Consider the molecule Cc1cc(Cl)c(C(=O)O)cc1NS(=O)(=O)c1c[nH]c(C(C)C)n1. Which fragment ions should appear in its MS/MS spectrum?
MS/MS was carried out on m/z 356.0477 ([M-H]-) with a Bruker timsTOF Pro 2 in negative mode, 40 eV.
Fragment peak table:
#ProductMz, RelativeIntensity
107.063, 0.02
108.070, 0.72
109.042, 0.12
109.078, 0.80
124.064, 0.76
172.031, 0.60
212.118, 0.10
248.099, 0.02
276.082, 1.00
Collision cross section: 171.1
